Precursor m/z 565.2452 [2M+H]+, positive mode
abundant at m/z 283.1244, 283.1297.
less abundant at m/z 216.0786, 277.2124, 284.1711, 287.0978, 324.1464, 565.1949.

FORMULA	C14H16F2N2O2
INSTRUMENT	Bruker timsTOF Pro 2
COLLISION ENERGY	20 eV
CCS	227.7
